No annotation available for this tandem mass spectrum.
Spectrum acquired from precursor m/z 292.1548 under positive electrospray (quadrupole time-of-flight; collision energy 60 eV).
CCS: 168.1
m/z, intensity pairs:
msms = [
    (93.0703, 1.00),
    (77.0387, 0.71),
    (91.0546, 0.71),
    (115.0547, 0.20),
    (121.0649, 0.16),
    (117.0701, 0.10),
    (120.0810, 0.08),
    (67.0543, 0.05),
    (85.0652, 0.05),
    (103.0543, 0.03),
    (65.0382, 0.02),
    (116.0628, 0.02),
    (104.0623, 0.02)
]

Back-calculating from [M+H]+, 292.1548 - 1.0073 yields a neutral mass of 291.1475 Da.
How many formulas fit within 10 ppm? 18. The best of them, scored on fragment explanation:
C16H21NO4 +1.6 ppm, 100%
C14H18FN5O -6.9 ppm, 100%
C16H22ClN3 -9.3 ppm, 99%
Tie-break: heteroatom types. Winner C16H21NO4 (+1.6 ppm, RDBE 7); runner-up C14H18FN5O needs more element kinds.
Observed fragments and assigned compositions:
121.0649 C8H9O+, loss of C8H13NO3
120.0810 C8H10N+, loss of C8H12O4
117.0701 C9H9+, loss of C7H13NO4
115.0547 C9H7+, loss of C7H15NO4
93.0703 C7H9+, loss of C9H13NO4
91.0546 C7H7+, loss of C9H15NO4; benzyl/tropylium
77.0387 C6H5+, loss of C10H17NO4; phenyl
Which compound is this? 3-(2-methylphenyl)-3-[(oxan-4-yl)formamido]propanoic acid, C16H21NO4, SMILES c1(C)ccccc1C(CC(=O)O)NC(=O)C1CCOCC1.
